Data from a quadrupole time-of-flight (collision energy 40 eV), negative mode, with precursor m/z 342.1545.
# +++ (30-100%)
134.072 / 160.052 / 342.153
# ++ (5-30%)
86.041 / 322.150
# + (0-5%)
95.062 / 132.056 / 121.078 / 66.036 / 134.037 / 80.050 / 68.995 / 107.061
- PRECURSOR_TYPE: [M-H]-
- Precursor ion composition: C15H19F3N5O-
- Formula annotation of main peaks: 322.150 C15H18F2N5O-; 160.052 C8H6N3O-; 134.072 C7H8N3-; 132.056 C7H6N3-; 86.041 C4H5FN-
- m/z 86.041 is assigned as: C4H5FN-
- Based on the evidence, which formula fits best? C15H20F3N5O
- What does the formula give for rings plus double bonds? 7
- SMILES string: CC1CN(C(=O)Nc2cnc(C3CC3)nc2)CCN1CC(F)(F)F
